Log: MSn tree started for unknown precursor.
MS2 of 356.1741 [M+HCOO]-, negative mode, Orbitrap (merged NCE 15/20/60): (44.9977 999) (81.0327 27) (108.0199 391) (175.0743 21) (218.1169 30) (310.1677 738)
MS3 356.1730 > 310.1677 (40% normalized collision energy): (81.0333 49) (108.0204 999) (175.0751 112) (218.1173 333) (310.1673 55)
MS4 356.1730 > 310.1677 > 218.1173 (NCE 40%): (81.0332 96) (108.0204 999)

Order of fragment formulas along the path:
C18H22N5O3- -(CH2O2)-> C17H20N5O- -(C6H6N)-> C11H14N4O-
Formula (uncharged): C17H21N5O. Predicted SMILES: NC1CC2CC(C(=O)Nc3cnn(Cc4cccnc4)c3)CC12.
